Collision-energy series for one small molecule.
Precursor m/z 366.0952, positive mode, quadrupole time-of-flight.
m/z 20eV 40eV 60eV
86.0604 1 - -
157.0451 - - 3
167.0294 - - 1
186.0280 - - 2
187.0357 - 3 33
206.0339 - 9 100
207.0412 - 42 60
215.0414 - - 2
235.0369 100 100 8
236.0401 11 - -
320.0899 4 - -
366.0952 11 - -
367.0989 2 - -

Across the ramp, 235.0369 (C13H6F3O+) is the base peak at the low end and 206.0339 (C12H5F3+) at the high end.
{"adduct": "[M+H]+", "fragments": "235.0369 C13H6F3O+, 207.0412 C12H6F3+, 206.0339 C12H5F3+, 187.0357 C12H5F2+", "formula": "C18H14F3NO4", "name": "4-{3',4',5'-trifluoro-[1,1'-biphenyl]-4-carbonyl}morpholine-2-carboxylic acid", "smiles": "O=C(O)C1CN(C(=O)c2ccc(-c3cc(F)c(F)c(F)c3)cc2)CCO1"}
